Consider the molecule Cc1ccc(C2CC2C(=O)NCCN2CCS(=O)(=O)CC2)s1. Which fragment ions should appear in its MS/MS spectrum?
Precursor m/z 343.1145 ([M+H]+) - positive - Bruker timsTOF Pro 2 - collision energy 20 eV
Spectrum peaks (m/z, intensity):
Peak m/z | 112.076 | 137.043 | 162.059 | 165.038 | 208.080 | 245.096 | 343.115
Relative intensity | 0.03 | 0.09 | 0.02 | 0.33 | 1.00 | 0.04 | 0.56
assignment | C6H10NO+ | C8H9S+ | C6H12NO2S+ | C9H9OS+ | C11H14NOS+ | C10H17N2O3S+ | C15H23N2O3S2+
